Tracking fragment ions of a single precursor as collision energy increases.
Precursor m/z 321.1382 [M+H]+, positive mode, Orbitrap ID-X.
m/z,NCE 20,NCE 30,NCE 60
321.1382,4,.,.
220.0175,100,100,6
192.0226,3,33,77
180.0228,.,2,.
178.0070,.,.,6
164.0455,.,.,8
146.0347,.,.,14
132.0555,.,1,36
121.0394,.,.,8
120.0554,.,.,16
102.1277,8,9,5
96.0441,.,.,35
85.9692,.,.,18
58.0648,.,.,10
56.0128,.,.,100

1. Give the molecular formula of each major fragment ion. 220.0175 C9H6N3O2S+, 192.0226 C8H6N3OS+, 146.0347 C7H4N3O+, 120.0554 C6H6N3+, 96.0441 C5H6NO+
2. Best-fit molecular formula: C15H20N4O2S
3. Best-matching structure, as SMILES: CC(C)N(C(=O)CSc1nc(=O)n2ccccc2n1)C(C)C
